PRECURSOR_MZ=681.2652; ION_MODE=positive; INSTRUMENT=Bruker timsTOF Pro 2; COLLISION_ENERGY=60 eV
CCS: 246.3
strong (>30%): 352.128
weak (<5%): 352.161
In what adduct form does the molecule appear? [2M+Na]+. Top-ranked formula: C17H19N3O4.
